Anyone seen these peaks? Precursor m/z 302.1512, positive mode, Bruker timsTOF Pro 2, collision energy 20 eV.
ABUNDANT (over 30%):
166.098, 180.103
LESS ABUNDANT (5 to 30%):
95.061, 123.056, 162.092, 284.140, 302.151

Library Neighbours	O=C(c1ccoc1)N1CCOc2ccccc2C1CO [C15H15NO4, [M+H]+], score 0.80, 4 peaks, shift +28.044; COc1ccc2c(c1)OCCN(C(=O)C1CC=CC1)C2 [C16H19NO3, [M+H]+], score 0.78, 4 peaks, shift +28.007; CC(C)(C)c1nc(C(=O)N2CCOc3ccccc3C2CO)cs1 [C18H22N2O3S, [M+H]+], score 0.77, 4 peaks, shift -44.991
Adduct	[M+H]+
Formula	C16H19N3O3
Fragments	284.140 C16H18N3O2+; 180.103 C10H14NO2+; 166.098 C8H12N3O+; 162.092 C10H12NO+; 123.056 C6H7N2O+; 95.061 C5H7N2+
Smiles	Cn1cc(CC(=O)N2CCOc3ccccc3C2CO)cn1
